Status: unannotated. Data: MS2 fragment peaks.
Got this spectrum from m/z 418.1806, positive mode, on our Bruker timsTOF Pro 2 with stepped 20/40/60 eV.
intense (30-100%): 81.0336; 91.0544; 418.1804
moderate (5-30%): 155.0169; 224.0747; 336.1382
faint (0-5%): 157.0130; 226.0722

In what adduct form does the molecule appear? [M+H]+. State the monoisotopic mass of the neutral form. 417.1722. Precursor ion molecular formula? C21H28N3O4S+. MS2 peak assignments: 336.1382 C16H22N3O3S+; 224.0747 C11H14NO2S+; 155.0169 C7H7O2S+; 91.0544 C7H7+; 81.0336 C5H5O+. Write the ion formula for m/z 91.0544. C7H7+. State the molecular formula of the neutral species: C21H27N3O4S. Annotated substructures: amide, tertiary amine, sulfonamide, benzene ring, piperazine, pyrrolidine, furan. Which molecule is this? 1-[(furan-2-yl)methyl]-4-[(2S)-1-(4-methylbenzenesulfonyl)pyrrolidine-2-carbonyl]piperazine. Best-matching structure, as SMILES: c1cc(C)ccc1S(=O)(=O)N1CCCC1C(=O)N1CCN(Cc2ccco2)CC1.
